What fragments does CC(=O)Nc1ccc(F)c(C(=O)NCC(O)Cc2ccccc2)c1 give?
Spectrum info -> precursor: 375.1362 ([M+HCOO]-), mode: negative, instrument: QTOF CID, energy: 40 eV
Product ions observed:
# major
152.052; 189.067; 217.062
# moderate
84.009; 91.056; 110.041; 132.046; 175.050
# minor
150.056; 174.042; 176.070; 237.070; 309.126
CCS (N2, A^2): 188.8
